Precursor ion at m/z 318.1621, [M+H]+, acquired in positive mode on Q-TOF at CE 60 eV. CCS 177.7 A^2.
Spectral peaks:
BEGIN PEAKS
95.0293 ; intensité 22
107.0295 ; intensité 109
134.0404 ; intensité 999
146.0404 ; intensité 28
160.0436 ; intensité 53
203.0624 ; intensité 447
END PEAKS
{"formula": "C17H20FN3O2", "smiles": "c1cc(-c2cc(C(=O)NC3CCCC3OC)nn2C)ccc1F"}
